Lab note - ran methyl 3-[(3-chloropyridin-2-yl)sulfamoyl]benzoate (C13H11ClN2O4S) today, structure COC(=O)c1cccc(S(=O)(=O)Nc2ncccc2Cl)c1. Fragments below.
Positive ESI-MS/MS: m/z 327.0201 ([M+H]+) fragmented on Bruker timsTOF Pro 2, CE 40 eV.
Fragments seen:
high, > 30 %: 128.014	135.045 [C8H7O2+]
mid, 5–30 %: 77.038 [C6H5+]	93.045 [C5H5N2+]	101.003 [C7HO+]	103.018 [C7H3O+]	120.021	202.030	203.037	217.053
low, ≤ 5 %: 75.023 [C6H3+]	107.050 [C7H7O+]	119.014 [C7H3O2+]	181.020	229.016	261.043
CCS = 169.2
